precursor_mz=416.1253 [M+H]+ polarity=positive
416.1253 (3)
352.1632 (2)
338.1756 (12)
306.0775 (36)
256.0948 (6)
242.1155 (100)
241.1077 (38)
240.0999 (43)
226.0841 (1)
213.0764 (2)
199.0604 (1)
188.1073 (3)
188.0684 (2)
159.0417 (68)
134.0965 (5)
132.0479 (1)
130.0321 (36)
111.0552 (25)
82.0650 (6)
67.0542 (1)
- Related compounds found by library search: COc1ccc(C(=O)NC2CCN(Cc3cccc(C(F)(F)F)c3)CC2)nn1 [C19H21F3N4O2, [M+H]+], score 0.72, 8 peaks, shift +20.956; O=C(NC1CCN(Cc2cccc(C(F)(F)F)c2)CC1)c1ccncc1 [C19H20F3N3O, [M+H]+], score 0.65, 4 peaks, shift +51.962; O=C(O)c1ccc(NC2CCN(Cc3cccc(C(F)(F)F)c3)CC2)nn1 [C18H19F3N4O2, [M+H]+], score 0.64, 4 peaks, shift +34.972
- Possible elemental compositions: C18H20F3N3O3S (+0.7 ppm), C12H22FN5O8S (+1.7 ppm), C16H31ClNO3PS2 (+2.1 ppm), C22H23FNO2PS (+2.2 ppm), C23H17N3O5 (+2.9 ppm); 97 CHNOPSFCl formulas within 5 ppm
- Molecular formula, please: C18H20F3N3O3S
- Proposed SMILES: Cc1ccc(OCC2CCN(S(=O)(=O)Cc3cccc(C(F)(F)F)c3)C2)nn1
- Which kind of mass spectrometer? Orbitrap ID-X
- Collision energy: 30% (normalized)
